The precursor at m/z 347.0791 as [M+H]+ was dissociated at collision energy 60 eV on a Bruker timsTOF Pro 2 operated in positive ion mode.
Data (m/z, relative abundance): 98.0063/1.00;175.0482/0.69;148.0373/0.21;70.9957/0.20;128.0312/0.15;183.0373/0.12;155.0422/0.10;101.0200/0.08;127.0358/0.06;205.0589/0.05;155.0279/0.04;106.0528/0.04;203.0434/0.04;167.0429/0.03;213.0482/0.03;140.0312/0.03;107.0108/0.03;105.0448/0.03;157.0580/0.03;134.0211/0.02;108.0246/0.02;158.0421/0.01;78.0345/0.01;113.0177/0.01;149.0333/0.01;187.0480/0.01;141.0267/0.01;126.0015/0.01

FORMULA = C13H13F3N4O2S
SMILES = O=C(Cn1nc(C(F)(F)F)c2c1CCOC2)NCc1cscn1
